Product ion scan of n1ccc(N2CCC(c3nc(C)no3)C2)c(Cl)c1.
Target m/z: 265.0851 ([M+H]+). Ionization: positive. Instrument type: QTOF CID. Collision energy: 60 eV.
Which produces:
DOMINANT (above 30% of base peak): 141.022; 114.011; 113.003
INTERMEDIATE (5-30%): 181.053; 145.076; 129.022; 127.019; 118.065; 111.995; 105.045; 83.025; 78.034
MINOR (below 5%): 139.006; 131.061; 117.058; 91.055
CCS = 160.1
